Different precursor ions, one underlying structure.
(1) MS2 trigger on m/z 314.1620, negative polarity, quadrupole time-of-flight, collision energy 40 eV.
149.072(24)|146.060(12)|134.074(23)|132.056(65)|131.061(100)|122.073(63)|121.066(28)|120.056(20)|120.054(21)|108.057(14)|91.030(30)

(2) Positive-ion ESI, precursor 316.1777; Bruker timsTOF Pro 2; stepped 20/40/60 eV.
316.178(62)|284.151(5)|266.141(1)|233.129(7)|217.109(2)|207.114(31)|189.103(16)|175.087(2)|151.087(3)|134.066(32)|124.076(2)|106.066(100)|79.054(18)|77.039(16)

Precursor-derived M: 315.1693 from 314.1620 as [M-H]-, 315.1704 from 316.1777 as [M+H]+.
1. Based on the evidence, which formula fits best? C16H21N5O2
2. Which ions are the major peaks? from the [M-H]- precursor, 149.072 C8H9N2O-, 132.056 C7H6N3-, 131.061 C8H7N2-, 122.073 C6H8N3-, 91.030 C5H3N2-
3. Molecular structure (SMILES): COC1CC(c2nc(C)n[nH]2)N(C(=O)c2cc(C)c(C)cn2)C1
